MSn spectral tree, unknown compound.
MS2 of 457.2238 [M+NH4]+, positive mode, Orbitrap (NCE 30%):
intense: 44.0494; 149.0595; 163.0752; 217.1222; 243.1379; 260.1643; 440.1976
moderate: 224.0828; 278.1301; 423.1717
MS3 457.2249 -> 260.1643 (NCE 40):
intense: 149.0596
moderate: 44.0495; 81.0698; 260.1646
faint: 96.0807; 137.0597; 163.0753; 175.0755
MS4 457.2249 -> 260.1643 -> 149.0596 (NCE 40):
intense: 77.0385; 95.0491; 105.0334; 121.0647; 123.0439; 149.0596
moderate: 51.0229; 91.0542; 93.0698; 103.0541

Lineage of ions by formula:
C24H30FN4O4+ -(C8H8FN3O2)-> C16H22NO2+ -(C7H13N)-> C9H9O2+
Formula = C24H26FN3O4
Smiles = CC1c2cc3c(cc2C2(CCCC2)CN1C(=O)Nc1ccc(F)c(C(N)=O)c1)OCCO3
